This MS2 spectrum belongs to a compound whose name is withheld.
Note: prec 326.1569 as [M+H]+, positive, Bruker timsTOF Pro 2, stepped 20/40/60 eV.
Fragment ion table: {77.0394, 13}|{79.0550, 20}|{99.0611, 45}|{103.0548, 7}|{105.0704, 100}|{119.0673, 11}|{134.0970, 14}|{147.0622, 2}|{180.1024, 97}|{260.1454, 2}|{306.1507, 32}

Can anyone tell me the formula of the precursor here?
C17H22F2NO3+
Which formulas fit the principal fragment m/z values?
180.1024 C10H14NO2+, 105.0704 C8H9+, 99.0611 C6H8F+
Proposed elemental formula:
C17H21F2NO3
How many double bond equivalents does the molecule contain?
7
Compound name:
2-[1-(4,4-difluorocyclohexyl)-N-(2-phenylethyl)formamido]acetic acid
Deduced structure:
O=C(O)CN(CCc1ccccc1)C(=O)C1CCC(F)(F)CC1
